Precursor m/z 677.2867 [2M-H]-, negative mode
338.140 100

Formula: C20H21NO4
Precursor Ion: C40H41N2O8-
Instrument: Bruker timsTOF Pro 2
Collision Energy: 20 eV
Ccs: 252.7
